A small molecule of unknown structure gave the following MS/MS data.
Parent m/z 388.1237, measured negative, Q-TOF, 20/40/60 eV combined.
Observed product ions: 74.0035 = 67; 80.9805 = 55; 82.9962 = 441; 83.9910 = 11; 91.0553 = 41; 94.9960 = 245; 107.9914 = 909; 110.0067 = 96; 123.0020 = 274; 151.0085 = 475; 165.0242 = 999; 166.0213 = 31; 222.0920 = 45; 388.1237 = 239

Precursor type [M-H]-; M(neutral) = 388.1237 + 1.0073 = 389.1310 Da.
At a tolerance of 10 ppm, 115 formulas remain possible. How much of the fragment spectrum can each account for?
C21H19N5OS -0.1 ppm, 100%
C13H21ClFN9S -0.9 ppm, 100%
C13H23N7O3S2 +1.5 ppm, 100%
C16H19F4N5S +3.2 ppm, 100%
Both C21H19N5OS and C13H23N7O3S2 annotate the same product ions, yet the formula is C21H19N5OS (-0.1 ppm, RDBE 15).
Main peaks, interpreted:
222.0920 C15H12NO-, loss of C6H6N4S
165.0242 C6H5N4S-, loss of C15H13NO
151.0085 C5H3N4S-, loss of C16H15NO
91.0553 C7H7-, loss of C14H11N5OS
82.9962 C4H3S-, loss of C17H15N5O
80.9805 C4HS-, loss of C17H17N5O
Give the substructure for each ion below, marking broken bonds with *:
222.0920 *C(=O)NC(Cc1ccccc1)c1ccccc1
165.0242 *Cn1nnc(-c2cccs2)n1
151.0085 *n1nnc(-c2cccs2)n1
91.0553 *Cc1ccccc1
Annotated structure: N-(1,2-diphenylethyl)-2-[5-(thiophen-2-yl)-2H-1,2,3,4-tetrazol-2-yl]acetamide (C21H19N5OS), O=C(Cn1nnc(-c2cccs2)n1)NC(Cc1ccccc1)c1ccccc1
